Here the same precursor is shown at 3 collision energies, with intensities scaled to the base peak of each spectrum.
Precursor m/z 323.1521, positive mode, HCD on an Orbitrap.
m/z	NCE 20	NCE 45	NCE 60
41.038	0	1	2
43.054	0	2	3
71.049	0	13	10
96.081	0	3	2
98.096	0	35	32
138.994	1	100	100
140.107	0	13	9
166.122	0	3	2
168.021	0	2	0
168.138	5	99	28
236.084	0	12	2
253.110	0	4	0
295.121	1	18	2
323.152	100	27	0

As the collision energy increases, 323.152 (C17H24ClN2O2+) gives way to 138.994 (C7H4ClO+) as the dominant ion.
adduct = [M+H]+
fragments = 295.121 C15H20ClN2O2+; 236.084 C13H15ClNO+; 168.138 C10H18NO+; 140.107 C8H14NO+; 138.994 C7H4ClO+; 98.096 C6H12N+; 71.049 C4H7O+
formula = C17H23ClN2O2
smiles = O=C(NCC1CCN(C2CCOC2)CC1)c1ccccc1Cl
